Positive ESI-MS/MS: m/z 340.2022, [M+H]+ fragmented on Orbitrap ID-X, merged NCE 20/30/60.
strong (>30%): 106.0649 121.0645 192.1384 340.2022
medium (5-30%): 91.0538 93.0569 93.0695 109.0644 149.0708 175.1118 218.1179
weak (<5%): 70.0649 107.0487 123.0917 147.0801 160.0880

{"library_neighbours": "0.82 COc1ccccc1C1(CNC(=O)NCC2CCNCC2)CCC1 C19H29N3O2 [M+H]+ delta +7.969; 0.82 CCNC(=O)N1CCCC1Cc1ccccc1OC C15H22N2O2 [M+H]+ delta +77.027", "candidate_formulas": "C20H25N3O2 (+0.7 ppm), C10H23F2N9O2 (+1.9 ppm), C15H26ClN7 (+3.2 ppm), C18H30NO3P (-4.1 ppm), C15H25F4N3O (+4.6 ppm); 15 CHNOPSFCl formulas within 5 ppm", "formula": "C20H25N3O2", "smiles": "c1ccc(OC)c(CC2CCCN2C(=O)NCCc2cccnc2)c1"}
